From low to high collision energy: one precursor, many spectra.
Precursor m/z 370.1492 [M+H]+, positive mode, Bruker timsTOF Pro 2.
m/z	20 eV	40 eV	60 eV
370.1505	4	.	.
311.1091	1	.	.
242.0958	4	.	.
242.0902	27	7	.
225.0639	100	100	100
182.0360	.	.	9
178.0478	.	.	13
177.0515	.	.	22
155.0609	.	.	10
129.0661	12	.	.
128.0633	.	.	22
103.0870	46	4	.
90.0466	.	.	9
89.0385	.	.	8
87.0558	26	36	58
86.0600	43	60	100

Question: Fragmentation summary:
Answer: 242.0902 C11H11F3N3+, 225.0639 C11H8F3N2+, 129.0661 C5H9N2O2+, 103.0870 C4H11N2O+, 87.0558 C3H7N2O+, 86.0600 C4H8NO+
Question: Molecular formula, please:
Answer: C16H18F3N5O2
Question: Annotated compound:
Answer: N-(2-{[({4-[3-(trifluoromethyl)-1H-pyrazol-1-yl]phenyl}methyl)carbamoyl]amino}ethyl)acetamide
Question: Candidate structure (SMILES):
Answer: CC(=O)NCCNC(=O)NCc1ccc(-n2ccc(C(F)(F)F)n2)cc1
